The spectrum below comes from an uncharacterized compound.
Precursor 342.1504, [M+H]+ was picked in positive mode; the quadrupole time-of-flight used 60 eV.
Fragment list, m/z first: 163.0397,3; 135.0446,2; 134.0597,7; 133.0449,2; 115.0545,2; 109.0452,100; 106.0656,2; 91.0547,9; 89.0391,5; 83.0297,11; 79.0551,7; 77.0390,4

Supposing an [M+H]+ ion, M works out to 342.1504 - 1.0073 = 341.1431 Da.
Formula: C20H20FNO3, +1.2 ppm, RDBE 11 (one of 50 candidates at 10 ppm).
MS2 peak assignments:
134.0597 C8H8NO+, loss of C12H13FO2
109.0452 C7H6F+, loss of C13H15NO3; fluorobenzyl
91.0547 C7H7+, loss of C13H14FNO3; benzyl/tropylium
89.0391 C7H5+, loss of C13H16FNO3
77.0390 C6H5+, loss of C14H16FNO3; phenyl
Hence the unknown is O=C(O)Cc1cccc(C(=O)NCC2(c3ccc(F)cc3)CCC2)c1, corresponding to C20H20FNO3.
